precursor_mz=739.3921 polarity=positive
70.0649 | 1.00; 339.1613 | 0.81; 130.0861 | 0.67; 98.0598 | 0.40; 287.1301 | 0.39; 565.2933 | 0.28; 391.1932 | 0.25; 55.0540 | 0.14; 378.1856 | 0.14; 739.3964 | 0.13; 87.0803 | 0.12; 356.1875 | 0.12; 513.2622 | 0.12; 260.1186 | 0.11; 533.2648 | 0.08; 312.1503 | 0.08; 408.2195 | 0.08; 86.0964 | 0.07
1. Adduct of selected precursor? [M+H]+
2. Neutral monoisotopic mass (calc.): 738.3853
3. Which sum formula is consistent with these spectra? C40H50N8O6
4. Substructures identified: amide; methoxy; carbamate; benzene ring; pyrrolidine; imidazole
5. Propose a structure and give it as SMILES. COC(=O)NC(C(=O)N1CCCC1c1ncc(-c2ccc(-c3ccc(-c4cnc(C5CCCN5C(=O)C(NC(=O)OC)C(C)C)[nH]4)cc3)cc2)[nH]1)C(C)C
6. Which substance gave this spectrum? Daclatasvir
7. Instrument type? Orbitrap ID-X
8. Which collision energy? merged NCE 20/45/60
